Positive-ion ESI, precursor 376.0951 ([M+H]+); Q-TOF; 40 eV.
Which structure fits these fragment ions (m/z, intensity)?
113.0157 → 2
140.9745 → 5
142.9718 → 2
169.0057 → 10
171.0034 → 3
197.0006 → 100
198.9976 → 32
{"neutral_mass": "375.0874", "formula": "C19H18ClNO5", "rdbe": "11", "groups": "ester; amide; methoxy; benzene ring; aryl chloride", "smiles": "COC(=O)C(Cc1ccccc1)NC(=O)c1cc(Cl)c2c(c1)OCCO2"}
